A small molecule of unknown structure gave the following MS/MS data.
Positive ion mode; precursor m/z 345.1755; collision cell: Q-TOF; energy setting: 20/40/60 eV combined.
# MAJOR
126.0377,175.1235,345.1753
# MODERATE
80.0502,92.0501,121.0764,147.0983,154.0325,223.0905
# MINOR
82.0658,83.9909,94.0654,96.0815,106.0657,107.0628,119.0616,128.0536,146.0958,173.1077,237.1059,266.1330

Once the [M+H]+ adduct is accounted for, M = 345.1755 - 1.0073 = 344.1682 Da.
Elemental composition C18H24N4OS (+3.3 ppm, RDBE 9), picked from 49 formulas within 10 ppm.
Can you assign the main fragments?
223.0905 C11H15N2OS+, loss of C7H10N2
175.1235 C11H15N2+, loss of C7H10N2OS
154.0325 C7H8NOS+, loss of C11H17N3
126.0377 C6H8NS+, loss of C12H17N3O
121.0764 C7H9N2+, loss of C11H16N2OS
92.0501 C6H6N+, loss of C12H19N3OS
80.0502 C5H6N+, loss of C13H19N3OS
It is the C18H24N4OS compound drawn as CCCc1ncc(C(=O)NC2CCN(Cc3ccncc3)CC2)s1.
